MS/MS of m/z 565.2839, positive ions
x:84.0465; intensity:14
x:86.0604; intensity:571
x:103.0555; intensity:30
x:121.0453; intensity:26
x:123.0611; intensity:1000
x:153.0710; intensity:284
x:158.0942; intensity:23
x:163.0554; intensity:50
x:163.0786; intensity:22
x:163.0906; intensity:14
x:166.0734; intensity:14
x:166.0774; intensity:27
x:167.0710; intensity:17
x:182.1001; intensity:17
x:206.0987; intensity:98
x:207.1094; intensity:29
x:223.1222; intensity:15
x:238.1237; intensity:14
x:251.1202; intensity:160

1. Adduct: [2M+H]+
2. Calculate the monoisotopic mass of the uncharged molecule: 282.1380
3. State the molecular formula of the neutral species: C14H19FN2O3
4. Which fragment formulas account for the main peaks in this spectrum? 163.0554 C10H8FO+, 153.0710 C9H10FO+, 86.0604 C4H8NO+
5. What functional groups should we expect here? amide; methoxy; secondary amine; benzene ring; morpholine; aryl fluoride
6. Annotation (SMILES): C(OC)c1cc(CNC(=O)C2COCCN2)ccc1F
7. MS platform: Bruker timsTOF Pro 2
8. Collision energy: 60 eV
9. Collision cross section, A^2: 215.3
